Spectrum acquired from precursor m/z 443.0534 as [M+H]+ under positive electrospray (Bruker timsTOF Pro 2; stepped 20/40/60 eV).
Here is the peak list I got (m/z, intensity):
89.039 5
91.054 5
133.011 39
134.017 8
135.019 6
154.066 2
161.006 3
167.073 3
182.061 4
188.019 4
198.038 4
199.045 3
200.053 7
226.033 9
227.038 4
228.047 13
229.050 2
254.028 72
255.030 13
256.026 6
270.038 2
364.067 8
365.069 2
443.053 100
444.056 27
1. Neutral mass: 442.0457
2. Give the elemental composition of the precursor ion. C21H16FN2O4S2+
3. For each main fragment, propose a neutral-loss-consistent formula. 228.047 C13H10NOS+; 226.033 C13H8NOS+; 200.053 C12H10NS+
4. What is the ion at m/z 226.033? C13H8NOS+
5. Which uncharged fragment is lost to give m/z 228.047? C8H6FNO3S
6. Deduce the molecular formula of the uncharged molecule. C21H15FN2O4S2
7. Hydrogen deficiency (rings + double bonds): 15
8. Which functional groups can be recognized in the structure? amide; benzene ring; furan; thiazole; aryl fluoride
9. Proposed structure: C(=O)(Nc1cc(S(C)(=O)=O)ccc1F)c1sc(-c2ccco2)nc1-c1ccccc1
10. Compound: N-(2-fluoro-5-methanesulfonylphenyl)-2-(furan-2-yl)-4-phenyl-1,3-thiazole-5-carboxamide
